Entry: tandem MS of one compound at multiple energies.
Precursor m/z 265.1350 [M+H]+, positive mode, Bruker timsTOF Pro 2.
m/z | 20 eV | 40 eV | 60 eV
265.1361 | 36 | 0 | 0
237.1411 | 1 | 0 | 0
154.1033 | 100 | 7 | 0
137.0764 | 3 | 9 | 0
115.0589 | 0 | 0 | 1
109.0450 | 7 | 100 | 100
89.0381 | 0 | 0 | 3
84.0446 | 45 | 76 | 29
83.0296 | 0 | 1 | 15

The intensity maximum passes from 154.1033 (C9H13FN+) at low energy to 109.0450 (C7H6F+) at high energy.
{"formula": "C14H17FN2O2", "name": "N-[3-(3-fluorophenyl)propyl]-5-oxopyrrolidine-2-carboxamide", "smiles": "O=C1CCC(C(=O)NCCCc2cccc(F)c2)N1"}
